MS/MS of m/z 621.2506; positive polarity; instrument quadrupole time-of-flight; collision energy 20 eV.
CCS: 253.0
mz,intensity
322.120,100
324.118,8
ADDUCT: [2M+Na]+
FORMULA: C13H21N3O3S
